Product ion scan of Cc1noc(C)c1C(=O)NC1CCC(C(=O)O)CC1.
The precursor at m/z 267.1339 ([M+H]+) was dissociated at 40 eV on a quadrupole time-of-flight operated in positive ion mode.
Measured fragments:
81.0706 100 (C6H9+)
82.0294 60 (C4H4NO+)
124.0398 41 (C6H6NO2+)
79.0547 31 (C6H7+)
141.0665 23 (C6H9N2O2+)
98.0615 5 (C5H8NO+)
77.0398 4 (C6H5+)
